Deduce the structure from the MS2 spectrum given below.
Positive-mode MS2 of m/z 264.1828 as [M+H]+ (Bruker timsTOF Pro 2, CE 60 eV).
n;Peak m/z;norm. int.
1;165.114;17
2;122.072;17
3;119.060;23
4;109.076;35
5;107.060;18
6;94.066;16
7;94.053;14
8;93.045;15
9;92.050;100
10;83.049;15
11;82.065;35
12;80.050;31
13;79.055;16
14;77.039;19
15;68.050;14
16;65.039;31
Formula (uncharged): C13H21N5O. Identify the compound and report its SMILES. CCc1nnc(N2CC(C)C(C(N)=O)C2)nc1CC.
